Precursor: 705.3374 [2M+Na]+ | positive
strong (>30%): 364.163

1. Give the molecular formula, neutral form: C19H23N3O3
2. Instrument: Bruker timsTOF Pro 2
3. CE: 20 eV
4. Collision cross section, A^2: 263.4
